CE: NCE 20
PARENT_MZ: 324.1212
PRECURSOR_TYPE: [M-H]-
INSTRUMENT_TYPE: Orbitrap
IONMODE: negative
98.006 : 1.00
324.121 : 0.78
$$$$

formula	C15H23N3OS2
smiles	O=C(NCC1CCN(C2CCSC2)CC1)Nc1cccs1
